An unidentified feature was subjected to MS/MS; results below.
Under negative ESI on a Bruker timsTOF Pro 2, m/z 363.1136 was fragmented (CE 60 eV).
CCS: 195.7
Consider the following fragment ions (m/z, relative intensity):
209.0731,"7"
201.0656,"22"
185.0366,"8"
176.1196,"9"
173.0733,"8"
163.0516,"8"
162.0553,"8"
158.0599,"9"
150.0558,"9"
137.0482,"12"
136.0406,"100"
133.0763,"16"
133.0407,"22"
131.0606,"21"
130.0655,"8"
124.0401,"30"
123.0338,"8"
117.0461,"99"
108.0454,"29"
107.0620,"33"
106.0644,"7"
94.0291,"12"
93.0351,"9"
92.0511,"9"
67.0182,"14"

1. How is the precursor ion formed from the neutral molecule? [M-H]-
2. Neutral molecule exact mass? 364.1205
3. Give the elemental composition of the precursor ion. C16H19N4O4S-
4. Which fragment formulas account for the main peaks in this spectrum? 136.0406 C7H6NO2-, 117.0461 C7H5N2-, 107.0620 C6H7N2-
5. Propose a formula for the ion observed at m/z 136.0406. C7H6NO2-
6. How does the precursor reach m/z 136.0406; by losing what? C9H13N3O2S
7. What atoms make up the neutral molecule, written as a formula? C16H20N4O4S
8. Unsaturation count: 9
9. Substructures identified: amide; aniline nitrogen; sulfonamide; pyridine; piperazine; furan
10. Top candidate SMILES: CNS(=O)(=O)c1cc(C(=O)N2CCN(c3cnccc3C)CC2)co1
